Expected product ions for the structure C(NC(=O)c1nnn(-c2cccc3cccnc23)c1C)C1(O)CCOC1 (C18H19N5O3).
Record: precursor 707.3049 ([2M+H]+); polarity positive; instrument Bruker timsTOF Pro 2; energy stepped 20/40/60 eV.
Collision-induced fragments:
strong (>30%): 209.070 354.155
medium (5-30%): 182.081 183.090 199.088
Ion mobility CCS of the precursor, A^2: 259.8
